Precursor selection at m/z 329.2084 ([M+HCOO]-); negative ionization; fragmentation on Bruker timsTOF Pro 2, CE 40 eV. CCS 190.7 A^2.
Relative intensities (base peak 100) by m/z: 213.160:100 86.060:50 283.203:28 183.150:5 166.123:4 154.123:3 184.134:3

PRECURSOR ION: C16H29N2O5-
FORMULA: C15H28N2O3
RDBE: 3
SMILES: CCCC(=O)NCC1(CNC(=O)CCC)CCOCC1
